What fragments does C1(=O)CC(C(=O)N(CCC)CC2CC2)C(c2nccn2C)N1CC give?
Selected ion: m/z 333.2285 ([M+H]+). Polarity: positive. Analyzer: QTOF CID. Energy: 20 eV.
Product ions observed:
138.103	310	C7H12N3+
140.108	98	C8H14NO+
176.119	27	C10H14N3+
206.166	38	C12H20N3+
220.109	235	C11H14N3O2+
222.124	25	C11H16N3O2+
234.124	22	C12H16N3O2+
248.176	47	C14H22N3O+
251.176	60	C14H23N2O2+
279.182	45	C14H23N4O2+
288.171	80	C16H22N3O2+
333.229	999	C18H29N4O2+
CCS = 183.6
